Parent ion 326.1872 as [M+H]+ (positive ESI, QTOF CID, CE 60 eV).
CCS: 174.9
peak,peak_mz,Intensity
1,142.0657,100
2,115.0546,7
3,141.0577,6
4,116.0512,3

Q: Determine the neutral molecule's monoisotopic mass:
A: 325.1790
Q: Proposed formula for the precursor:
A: C19H24N3O2+
Q: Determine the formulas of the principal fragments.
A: 142.0657 C10H8N+; 141.0577 C10H7N+; 116.0512 C8H6N+
Q: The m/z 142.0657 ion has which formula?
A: C10H8N+
Q: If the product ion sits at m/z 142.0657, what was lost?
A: C9H16N2O2
Q: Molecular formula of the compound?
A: C19H23N3O2
Q: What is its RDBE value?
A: 10
Q: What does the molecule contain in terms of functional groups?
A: amide, benzene ring, pyridine, piperidine
Q: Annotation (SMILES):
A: CNC(=O)CC1CCN(C(=O)Cc2cccc3cccnc23)CC1
Q: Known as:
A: N-methyl-2-{1-[2-(quinolin-8-yl)acetyl]piperidin-4-yl}acetamide
